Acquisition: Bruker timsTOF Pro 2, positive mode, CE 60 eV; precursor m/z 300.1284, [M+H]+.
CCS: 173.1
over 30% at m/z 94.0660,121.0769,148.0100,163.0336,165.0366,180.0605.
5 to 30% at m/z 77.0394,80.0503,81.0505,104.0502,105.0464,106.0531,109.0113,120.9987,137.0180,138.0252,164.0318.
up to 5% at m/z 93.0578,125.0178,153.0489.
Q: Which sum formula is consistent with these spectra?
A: C15H17N5S
Q: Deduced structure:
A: CCc1cc2c(NC3CCCc4cn[nH]c43)ncnc2s1
